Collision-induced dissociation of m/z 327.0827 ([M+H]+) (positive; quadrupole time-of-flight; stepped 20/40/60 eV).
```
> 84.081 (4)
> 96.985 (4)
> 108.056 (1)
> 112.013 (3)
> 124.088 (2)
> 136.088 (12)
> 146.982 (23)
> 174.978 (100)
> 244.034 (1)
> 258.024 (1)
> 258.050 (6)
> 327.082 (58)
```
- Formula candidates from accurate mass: C13H20ClFO4S (-0.2 ppm), C14H13ClF2N4O (+2.5 ppm), C14H21ClF2S2 (+4.0 ppm), C14H18F4S2 (-9.8 ppm); 85 CHNOPSFCl formulas within 10 ppm
- Formula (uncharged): C14H13ClF2N4O
- Product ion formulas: 258.050 C12H11ClF2NO+; 174.978 C7H2ClF2O+; 146.982 C6H2ClF2+; 84.081 C5H10N+
- What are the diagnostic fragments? 84.081 = tetrahydropyridinium (piperidine type)
- Predicted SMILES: O=C(c1ccc(F)c(Cl)c1F)N1CCCCC1c1nc[nH]n1
